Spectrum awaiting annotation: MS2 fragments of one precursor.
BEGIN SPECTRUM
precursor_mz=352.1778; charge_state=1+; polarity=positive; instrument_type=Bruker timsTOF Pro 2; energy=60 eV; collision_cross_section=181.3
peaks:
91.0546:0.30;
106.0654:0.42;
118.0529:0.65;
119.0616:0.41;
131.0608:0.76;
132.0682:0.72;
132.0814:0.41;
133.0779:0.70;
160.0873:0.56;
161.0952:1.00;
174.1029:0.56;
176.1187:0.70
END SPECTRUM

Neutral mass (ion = [M+H]+): 352.1778 - 1.0073 = 351.1705 Da.
Accurate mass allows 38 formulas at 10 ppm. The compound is C19H21N5O2 (+2.8 ppm, 12 rings plus double bonds).
Explaining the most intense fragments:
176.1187 C10H14N3+, loss of C9H8N2O2
174.1029 C10H12N3+, loss of C9H10N2O2
160.0873 C9H10N3+, loss of C10H12N2O2
133.0779 C8H9N2+, loss of C11H13N3O2
132.0682 C8H8N2+, loss of C11H14N3O2
131.0608 C8H7N2+, loss of C11H15N3O2
119.0616 C7H7N2+, loss of C12H15N3O2
118.0529 C7H6N2+, loss of C12H16N3O2
106.0654 C7H8N+, loss of C12H14N4O2
Substructures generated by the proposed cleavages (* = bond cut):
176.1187 *CCCC(*)c1ccc(N(C)C)nn1
174.1029 *CCCC(*)c1ccc(N(C)C)nn1
160.0873 *CCC(*)c1ccc(N(C)C)nn1
Our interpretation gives 2-(2-{2-[6-(dimethylamino)pyridazin-3-yl]pyrrolidin-1-yl}-2-oxoethoxy)benzonitrile (C19H21N5O2): n1nc(C2CCCN2C(=O)COc2ccccc2C#N)ccc1N(C)C
